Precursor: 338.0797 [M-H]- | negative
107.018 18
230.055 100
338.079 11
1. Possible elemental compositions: C12H16F3N3O3S (+1.6 ppm), C18H17N3S2 (+1.7 ppm), C10H16ClF2N7S (+7.5 ppm); 86 CHNOPSFCl formulas within 10 ppm
2. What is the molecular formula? C12H16F3N3O3S
3. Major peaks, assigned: 230.055 C9H7F3N3O-, 107.018 C3H7O2S-
4. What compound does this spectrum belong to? 2-methanesulfonyl-N-(2-{[5-(trifluoromethyl)pyridin-2-yl]amino}ethyl)propanamide
5. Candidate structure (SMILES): CC(C(=O)NCCNc1ccc(C(F)(F)F)cn1)S(C)(=O)=O
6. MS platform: Bruker timsTOF Pro 2
7. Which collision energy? 20 eV
8. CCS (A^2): 172.9
